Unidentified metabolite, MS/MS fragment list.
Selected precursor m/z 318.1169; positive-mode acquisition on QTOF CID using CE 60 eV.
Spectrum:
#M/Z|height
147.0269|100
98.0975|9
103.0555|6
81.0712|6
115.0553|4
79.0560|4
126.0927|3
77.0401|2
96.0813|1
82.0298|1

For [M+H]+ the neutral molecule weighs 318.1169 - 1.0073 = 317.1096.
45 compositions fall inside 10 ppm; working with C17H19NO3S (+3.3 ppm; RDBE 9).
Reading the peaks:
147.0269 C9H7S+, loss of C8H13NO3
98.0975 C6H12N+, loss of C11H8O3S
81.0712 C6H9+, loss of C11H11NO3S
Hence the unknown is CC1CCC(C(=O)O)CN1C(=O)Cc1csc2ccccc12, corresponding to C17H19NO3S.
